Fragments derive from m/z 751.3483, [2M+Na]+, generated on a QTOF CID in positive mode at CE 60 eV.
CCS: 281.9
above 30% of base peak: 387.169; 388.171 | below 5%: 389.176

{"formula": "C22H24N2O3"}
